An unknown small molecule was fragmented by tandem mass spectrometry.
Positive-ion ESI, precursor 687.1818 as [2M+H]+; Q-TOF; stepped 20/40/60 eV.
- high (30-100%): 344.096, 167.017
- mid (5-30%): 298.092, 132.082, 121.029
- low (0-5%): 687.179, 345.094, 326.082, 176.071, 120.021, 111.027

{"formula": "C18H17NO4S", "groups": "carboxylic acid; amide; benzene ring", "smiles": "CS(=O)c1ccc(C(=O)N2Cc3ccccc3CC2C(=O)O)cc1"}
